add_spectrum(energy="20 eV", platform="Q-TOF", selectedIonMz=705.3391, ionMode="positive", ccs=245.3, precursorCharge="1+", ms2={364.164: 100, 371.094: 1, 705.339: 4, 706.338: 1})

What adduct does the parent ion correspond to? [2M+Na]+
Formula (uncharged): C19H23N3O3
Which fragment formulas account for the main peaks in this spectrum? 364.164 C19H23N3NaO3+
